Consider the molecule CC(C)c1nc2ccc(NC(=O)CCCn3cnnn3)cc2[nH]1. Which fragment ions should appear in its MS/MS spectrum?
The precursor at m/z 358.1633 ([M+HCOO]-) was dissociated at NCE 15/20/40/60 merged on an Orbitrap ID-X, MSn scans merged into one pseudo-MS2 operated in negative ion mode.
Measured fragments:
TALL [above 30% of base peak]: 284.152 312.158 [C15H18N7O-] 174.104 [C10H12N3-] 41.014 131.049 [C7H5N3-] | MEDIUM [5-30%]: 242.130 [C14H16N3O-] 109.041 173.096 [C10H11N3-] 200.083 [C11H10N3O-] 226.098 [C13H12N3O-] 158.072 [C9H8N3-] 159.080 [C9H9N3-] | SHORT [below 5%]: 69.021 [CHN4-] 81.046 184.052 [C10H6N3O-] 227.106
